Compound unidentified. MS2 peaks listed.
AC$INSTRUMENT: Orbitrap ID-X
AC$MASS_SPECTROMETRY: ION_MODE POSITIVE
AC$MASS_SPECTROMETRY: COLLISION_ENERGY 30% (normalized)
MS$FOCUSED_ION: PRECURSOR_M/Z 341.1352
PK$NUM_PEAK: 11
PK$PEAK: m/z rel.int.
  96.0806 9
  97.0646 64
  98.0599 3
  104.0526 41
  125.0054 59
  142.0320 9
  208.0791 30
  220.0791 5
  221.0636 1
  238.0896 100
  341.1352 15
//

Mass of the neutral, [M+H]+ basis: 341.1352 - 1.0073 = 340.1279 Da
5 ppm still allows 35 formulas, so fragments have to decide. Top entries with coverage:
C16H24N2O2S2 0.0 ppm, 100%
C14H18F2N6S -0.7 ppm, 47%
C13H22F2N2O4S +3.2 ppm, 58%
C11H19F3N6OS -4.1 ppm, 69%
C9H21FN8OS2 +4.5 ppm, 69%
Fragment-based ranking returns C16H24N2O2S2; error = 0.0 ppm, RDBE = 6.
How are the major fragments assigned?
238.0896 C12H16NO2S+, loss of C4H9NS
208.0791 C11H14NOS+, loss of C5H11NOS
125.0054 C6H5OS+, loss of C10H20N2OS
104.0526 C4H10NS+, loss of C12H15NO2S
97.0646 C6H9O+, loss of C10H16N2OS2
Substructure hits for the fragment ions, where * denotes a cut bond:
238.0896 *C1(CNC(=O)c2cc(C)cs2)CCOCC1
125.0054 *C(=O)c1cc(C)cs1
104.0526 *N1CCSCC1
97.0646 *CC1(*)CCOCC1
Compound: Cc1csc(C(=O)NCC2(N3CCSCC3)CCOCC2)c1; Formula: C16H24N2O2S2
